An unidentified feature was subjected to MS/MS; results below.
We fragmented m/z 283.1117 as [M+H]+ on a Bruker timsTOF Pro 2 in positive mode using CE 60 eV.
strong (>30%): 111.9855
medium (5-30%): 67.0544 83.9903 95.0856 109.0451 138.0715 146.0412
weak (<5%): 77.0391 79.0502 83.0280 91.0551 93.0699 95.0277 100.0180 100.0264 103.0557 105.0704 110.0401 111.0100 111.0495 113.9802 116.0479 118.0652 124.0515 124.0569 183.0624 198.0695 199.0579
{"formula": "C13H18N2O3S", "smiles": "COC(=O)C1(CNC(=O)c2cscn2)CCCCC1"}
